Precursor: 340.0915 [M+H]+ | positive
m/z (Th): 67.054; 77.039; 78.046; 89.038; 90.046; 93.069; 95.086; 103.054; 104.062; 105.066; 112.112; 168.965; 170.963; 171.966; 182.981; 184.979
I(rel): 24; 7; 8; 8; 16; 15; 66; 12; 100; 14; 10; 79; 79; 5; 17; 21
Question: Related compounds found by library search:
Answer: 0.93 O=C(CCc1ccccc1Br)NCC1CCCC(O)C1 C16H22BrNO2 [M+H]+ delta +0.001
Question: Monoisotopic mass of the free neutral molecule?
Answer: 339.0834
Question: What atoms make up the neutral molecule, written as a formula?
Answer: C16H22BrNO2
Question: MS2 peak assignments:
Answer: 182.981 C8H8Br+; 168.965 C7H6Br+; 104.062 C8H8+; 103.054 C8H7+; 95.086 C7H11+; 93.069 C7H9+; 90.046 C7H6+; 67.054 C5H7+
Question: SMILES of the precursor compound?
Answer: O=C(CCc1ccc(Br)cc1)NCC1CCCC(O)C1
Question: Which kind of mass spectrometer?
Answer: Bruker timsTOF Pro 2
Question: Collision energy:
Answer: 60 eV
Question: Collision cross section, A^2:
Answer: 170.2
